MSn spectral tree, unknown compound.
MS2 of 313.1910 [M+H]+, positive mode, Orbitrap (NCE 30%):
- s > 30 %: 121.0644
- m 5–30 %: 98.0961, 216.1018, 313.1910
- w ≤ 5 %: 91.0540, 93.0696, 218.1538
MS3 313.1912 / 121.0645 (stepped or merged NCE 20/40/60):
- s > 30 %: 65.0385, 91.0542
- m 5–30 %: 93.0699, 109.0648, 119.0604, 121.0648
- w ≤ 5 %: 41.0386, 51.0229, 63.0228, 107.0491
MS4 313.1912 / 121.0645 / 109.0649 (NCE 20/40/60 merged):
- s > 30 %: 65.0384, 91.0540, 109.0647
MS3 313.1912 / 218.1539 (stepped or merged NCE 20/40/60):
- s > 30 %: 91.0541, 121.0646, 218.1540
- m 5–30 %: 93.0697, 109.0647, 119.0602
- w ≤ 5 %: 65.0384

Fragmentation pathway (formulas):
C19H25N2O2+, minus C11H16N2O gives C8H9O+, minus C gives C7H9O+
C19H25N2O2+, minus C5H5NO gives C14H20NO+
Formula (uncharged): C19H24N2O2. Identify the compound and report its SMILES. COc1ccccc1CN1CCCC(COc2ccncc2)C1.
